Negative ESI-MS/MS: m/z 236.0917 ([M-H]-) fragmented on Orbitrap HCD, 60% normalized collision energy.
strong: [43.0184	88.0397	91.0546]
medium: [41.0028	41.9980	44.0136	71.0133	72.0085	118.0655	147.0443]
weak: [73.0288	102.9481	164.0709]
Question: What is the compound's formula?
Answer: C12H15NO4
Question: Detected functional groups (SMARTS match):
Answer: carboxylic acid, amide, alcohol, benzene ring
Question: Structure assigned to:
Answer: N-lactoyl-phenylalanine
Question: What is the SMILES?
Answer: CC(O)C(=O)NC(Cc1ccccc1)C(=O)O
Question: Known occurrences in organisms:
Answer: Mus musculus, Homo sapiens, among others
